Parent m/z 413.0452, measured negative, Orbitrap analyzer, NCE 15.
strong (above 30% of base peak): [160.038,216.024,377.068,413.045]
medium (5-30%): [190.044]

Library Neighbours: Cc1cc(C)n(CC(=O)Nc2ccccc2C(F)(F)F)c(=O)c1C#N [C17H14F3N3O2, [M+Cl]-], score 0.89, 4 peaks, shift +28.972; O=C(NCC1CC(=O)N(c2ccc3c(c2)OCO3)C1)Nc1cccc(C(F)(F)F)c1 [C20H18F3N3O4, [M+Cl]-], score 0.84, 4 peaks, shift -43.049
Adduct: [M+Cl]-
Formula: C17H13F3N4OS
Smiles: O=C(NCc1nccnc1-c1ccsc1)Nc1ccc(C(F)(F)F)cc1
